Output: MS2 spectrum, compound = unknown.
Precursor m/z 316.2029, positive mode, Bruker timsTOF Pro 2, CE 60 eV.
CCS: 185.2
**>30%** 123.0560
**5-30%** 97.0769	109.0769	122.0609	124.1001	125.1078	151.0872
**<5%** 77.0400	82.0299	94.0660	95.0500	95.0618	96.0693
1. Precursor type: [M+H]+
2. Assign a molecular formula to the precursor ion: C18H26N3O2+
3. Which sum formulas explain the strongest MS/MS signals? 123.0560 C6H7N2O+, 122.0609 C7H8NO+, 97.0769 C5H9N2+
4. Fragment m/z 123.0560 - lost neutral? C12H19NO
5. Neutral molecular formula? C18H25N3O2
6. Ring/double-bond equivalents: 8
7. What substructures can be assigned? amide; benzene ring; pyrazole
8. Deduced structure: CCn1nc(C)c(C(=O)Nc2ccc(OC(C)C)cc2C)c1C
